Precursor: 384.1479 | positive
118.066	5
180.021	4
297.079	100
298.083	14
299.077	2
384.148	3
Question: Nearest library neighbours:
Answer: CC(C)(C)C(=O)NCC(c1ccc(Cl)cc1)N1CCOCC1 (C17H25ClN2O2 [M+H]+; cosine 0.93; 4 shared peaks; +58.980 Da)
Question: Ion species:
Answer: [M+H]+
Question: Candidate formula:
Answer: C21H22ClN3O2
Question: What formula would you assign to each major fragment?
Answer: 297.079 C17H14ClN2O+, 180.021 C9H7ClNO+, 118.066 C8H8N+
Question: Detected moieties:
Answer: tertiary amine, aniline nitrogen, benzene ring, morpholine, aryl chloride
Question: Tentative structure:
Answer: Clc1ccc(-c2cnc(CNc3ccccc3CN3CCOCC3)o2)cc1
Question: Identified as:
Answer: N-{[5-(4-chlorophenyl)-1,3-oxazol-2-yl]methyl}-2-[(morpholin-4-yl)methyl]aniline
Question: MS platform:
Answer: Bruker timsTOF Pro 2
Question: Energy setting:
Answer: 20 eV
Question: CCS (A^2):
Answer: 194.2
